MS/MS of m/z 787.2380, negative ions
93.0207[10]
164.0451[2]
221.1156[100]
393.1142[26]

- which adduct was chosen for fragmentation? [2M-H]-
- Uncharged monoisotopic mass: 394.1223
- Molecular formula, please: C16H19FN6O3S
- Give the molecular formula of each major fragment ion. 221.1156 C9H13N6O-
- Structure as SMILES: CC(C)(C)C(NS(=O)(=O)Cc1ccc(F)cc1)c1nc(-c2nnc[nH]2)no1
- Which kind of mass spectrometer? Bruker timsTOF Pro 2
- Which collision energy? 40 eV
- CCS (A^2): 257.1
